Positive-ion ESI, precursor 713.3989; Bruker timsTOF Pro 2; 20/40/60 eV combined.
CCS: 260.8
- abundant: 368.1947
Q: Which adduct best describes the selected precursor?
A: [2M+Na]+
Q: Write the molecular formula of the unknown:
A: C19H27N3O3
Q: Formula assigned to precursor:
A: C38H54N6NaO6+
Q: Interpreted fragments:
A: 368.1947 C19H27N3NaO3+
